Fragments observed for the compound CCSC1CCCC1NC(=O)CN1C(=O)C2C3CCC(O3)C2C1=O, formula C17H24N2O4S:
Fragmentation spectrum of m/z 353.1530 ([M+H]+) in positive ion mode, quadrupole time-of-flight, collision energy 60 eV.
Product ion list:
strong (>30%): 84.082 [C5H10N+] 95.050 [C6H7O+] 108.045 [C6H6NO+] 123.045 [C7H7O2+] 152.071 [C8H10NO2+] 180.066 [C9H10NO3+]
medium (5-30%): 67.054 [C5H7+] 77.040 [C6H5+] 79.055 [C6H7+] 80.051 [C5H6N+] 106.066 [C7H8N+] 107.049 [C7H7O+] 112.039 [C5H6NO2+] 134.061 [C8H8NO+] 136.039 [C7H6NO2+] 151.040 [C8H7O3+]
Ion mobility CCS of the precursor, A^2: 181.6
